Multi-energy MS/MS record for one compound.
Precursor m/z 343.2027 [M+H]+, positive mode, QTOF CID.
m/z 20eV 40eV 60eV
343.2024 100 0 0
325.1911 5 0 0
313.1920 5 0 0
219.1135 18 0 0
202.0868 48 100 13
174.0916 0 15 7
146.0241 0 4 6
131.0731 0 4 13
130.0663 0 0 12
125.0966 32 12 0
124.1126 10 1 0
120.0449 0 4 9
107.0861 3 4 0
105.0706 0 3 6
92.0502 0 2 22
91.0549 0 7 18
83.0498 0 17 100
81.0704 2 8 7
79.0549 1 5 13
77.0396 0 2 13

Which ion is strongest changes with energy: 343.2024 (C20H27N2O3+) at the low end, 83.0498 (C5H7O+) at the high end.
{"fragments": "219.1135 C12H15N2O2+, 202.0868 C12H12NO2+, 174.0916 C11H12NO+, 131.0731 C9H9N+, 130.0663 C9H8N+, 125.0966 C8H13O+, 92.0502 C6H6N+, 91.0549 C7H7+", "formula": "C20H26N2O3", "smiles": "c1c(NC(=O)C2CC2C)cccc1C(=O)NC1(C)CCOC1C1CC1"}
